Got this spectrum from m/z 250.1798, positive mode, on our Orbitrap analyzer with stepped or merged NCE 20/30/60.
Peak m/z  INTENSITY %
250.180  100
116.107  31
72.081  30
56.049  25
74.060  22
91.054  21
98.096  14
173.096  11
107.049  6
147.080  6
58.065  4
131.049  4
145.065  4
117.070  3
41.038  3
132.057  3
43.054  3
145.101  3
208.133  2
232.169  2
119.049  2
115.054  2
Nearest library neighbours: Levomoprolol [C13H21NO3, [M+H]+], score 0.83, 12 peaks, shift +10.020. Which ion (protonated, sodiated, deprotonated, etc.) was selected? [M+H]+. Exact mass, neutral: 249.1729. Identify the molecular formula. C15H23NO2. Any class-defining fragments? 91.054 = benzyl/tropylium. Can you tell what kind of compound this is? Phenol ethers. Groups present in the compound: alcohol, secondary amine, benzene ring. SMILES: C=CCc1ccccc1OCC(O)CNC(C)C. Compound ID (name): Alprenolol.
